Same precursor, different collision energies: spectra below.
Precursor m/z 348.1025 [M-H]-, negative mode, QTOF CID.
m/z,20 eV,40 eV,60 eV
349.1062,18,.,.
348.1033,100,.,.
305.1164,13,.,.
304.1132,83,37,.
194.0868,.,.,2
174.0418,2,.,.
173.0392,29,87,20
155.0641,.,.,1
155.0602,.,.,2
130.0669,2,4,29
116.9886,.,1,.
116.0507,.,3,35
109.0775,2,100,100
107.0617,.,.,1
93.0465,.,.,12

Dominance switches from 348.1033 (C16H18N3O4S-) to 109.0775 (C6H9N2-) across the collision energy range.
Q: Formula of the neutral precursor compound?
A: C16H19N3O4S
Q: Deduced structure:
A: CCc1nn(C)cc1S(=O)(=O)N1CC(CC(=O)O)c2ccccc21
Q: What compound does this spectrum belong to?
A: 2-{1-[(3-ethyl-1-methyl-1H-pyrazol-4-yl)sulfonyl]-2,3-dihydro-1H-indol-3-yl}acetic acid
